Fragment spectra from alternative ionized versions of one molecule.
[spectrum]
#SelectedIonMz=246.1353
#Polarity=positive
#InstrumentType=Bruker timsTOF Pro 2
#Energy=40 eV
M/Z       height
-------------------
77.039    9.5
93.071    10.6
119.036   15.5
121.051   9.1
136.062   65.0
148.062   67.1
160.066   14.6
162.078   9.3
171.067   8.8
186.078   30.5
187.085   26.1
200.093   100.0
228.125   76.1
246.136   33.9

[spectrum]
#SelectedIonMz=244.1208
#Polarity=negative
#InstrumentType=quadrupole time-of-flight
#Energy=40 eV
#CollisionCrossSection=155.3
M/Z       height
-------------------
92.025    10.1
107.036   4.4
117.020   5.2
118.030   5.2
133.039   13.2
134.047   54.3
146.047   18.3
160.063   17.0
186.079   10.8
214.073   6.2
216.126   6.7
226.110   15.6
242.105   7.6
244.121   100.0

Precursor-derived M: 245.1280 from 246.1353 as [M+H]+; 245.1281 from 244.1208 as [M-H]-.
MolecularFormula: C12H15N5O. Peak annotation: from the [M-H]- precursor, 226.110 C12H12N5-, 186.079 C9H8N5-, 160.063 C7H6N5-, 146.047 C6H4N5-, 134.047 C5H4N5-. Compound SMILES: OC1CCC2CCN(c3ncnc4nc[nH]c34)C12.
